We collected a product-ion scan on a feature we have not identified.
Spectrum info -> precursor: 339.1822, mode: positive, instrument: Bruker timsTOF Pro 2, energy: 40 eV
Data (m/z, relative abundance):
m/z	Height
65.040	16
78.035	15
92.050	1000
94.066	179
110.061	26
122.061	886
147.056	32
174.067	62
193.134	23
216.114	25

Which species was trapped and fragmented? [M+H]+. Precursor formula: C19H23N4O2+. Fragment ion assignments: 122.061 C7H8NO+, 94.066 C6H8N+, 92.050 C6H6N+. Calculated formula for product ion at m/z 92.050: C6H6N+. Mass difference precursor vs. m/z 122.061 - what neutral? C12H15N3O. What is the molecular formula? C19H22N4O2. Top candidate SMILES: C(c1cccnc1OC)N(Cc1nc2ccccc2c(=O)[nH]1)C(C)C.
